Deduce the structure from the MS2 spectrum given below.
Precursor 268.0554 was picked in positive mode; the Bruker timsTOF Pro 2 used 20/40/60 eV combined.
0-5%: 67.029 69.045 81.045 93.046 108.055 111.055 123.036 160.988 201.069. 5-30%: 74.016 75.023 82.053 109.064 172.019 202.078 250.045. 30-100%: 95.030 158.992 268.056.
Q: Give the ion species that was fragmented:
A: [M+H]+
Q: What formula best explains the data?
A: C11H10FN3O2S
Q: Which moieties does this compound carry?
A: sulfonamide, benzene ring, pyrimidine, aryl fluoride
Q: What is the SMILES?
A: Fc1ccc(S(=O)(=O)Nc2nccc(C)n2)cc1
Q: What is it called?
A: 4-fluoro-N-(4-methylpyrimidin-2-yl)benzene-1-sulfonamide
